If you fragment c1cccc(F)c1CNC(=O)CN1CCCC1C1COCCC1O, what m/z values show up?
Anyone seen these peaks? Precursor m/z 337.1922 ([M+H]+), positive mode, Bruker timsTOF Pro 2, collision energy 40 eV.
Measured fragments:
mass = [82.0654, 84.0811, 109.0455, 110.0973, 138.0721, 166.1236, 184.1338, 235.1245];
h = [23, 100, 25, 5, 10, 26, 9, 27];
